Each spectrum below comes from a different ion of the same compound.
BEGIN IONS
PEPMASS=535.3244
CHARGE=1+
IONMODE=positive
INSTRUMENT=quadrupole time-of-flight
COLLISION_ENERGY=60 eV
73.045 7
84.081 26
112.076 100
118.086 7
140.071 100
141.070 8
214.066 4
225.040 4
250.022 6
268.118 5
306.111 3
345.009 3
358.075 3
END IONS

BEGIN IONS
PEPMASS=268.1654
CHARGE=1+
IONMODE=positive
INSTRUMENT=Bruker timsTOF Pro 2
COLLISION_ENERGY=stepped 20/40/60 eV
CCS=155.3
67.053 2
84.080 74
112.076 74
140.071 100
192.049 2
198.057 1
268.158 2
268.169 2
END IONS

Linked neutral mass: 267.1586 from 535.3244 as [2M+H]+, 267.1581 from 268.1654 as [M+H]+
{"formula": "C13H21N3O3", "fragments": "from the [2M+H]+ precursor, 140.071 C7H10NO2+, 112.076 C6H10NO+, 84.081 C5H10N+", "smiles": "CC1CC(=O)NCCN1C(=O)CN1CCCCC1=O"}
